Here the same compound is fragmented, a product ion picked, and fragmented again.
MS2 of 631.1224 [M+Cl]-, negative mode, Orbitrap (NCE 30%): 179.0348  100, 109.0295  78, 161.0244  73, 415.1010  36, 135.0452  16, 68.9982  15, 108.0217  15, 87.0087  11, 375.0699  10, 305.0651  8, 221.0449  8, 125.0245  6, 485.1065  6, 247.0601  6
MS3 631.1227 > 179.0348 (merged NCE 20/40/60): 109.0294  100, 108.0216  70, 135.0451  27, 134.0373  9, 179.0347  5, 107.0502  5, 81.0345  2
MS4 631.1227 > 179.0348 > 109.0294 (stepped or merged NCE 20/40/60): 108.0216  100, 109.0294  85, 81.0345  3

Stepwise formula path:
C30H28ClO13- -(C21H21ClO9)-> C9H7O4- -(C3H2O2)-> C6H5O2-
{"formula": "C30H28O13", "smiles": "C1=CC(O)(C=CC(=O)OCC2OC(Oc3ccc(O)cc3)C(O)C(OC(=O)C=CC3(O)C=CC(=O)C=C3)C2O)C=CC1=O"}
